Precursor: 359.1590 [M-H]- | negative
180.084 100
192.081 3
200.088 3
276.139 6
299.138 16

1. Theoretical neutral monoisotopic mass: 360.1661
2. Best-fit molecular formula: C17H23F3N2O3
3. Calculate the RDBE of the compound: 6
4. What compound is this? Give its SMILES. CC(C)N1C(=O)CC(NC(=O)C2C3CCC(CC3)C2C(F)(F)F)C1=O
5. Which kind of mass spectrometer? Bruker timsTOF Pro 2
6. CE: 40 eV
7. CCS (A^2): 191.5
